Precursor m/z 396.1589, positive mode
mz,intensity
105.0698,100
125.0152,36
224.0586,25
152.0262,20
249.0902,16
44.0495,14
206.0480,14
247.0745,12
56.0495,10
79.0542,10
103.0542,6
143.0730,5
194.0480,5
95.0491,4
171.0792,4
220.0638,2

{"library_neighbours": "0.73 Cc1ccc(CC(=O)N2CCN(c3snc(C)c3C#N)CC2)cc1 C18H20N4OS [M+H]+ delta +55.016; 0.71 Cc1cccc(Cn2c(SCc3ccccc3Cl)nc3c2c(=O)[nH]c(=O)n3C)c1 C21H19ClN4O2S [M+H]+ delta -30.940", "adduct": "[M+H]+", "formula": "C21H22ClN5O", "fragments": "249.0902 C12H14ClN4+; 247.0745 C12H12ClN4+; 206.0480 C10H9ClN3+; 125.0152 C7H6Cl+; 105.0698 C8H9+; 79.0542 C6H7+; 56.0495 C3H6N+; 44.0495 C2H6N+", "smiles": "CC(NC(=O)N1CCn2c(Cc3ccccc3Cl)nnc2C1)c1ccccc1", "instrument": "Orbitrap ID-X", "collision_energy": "60% (normalized)"}
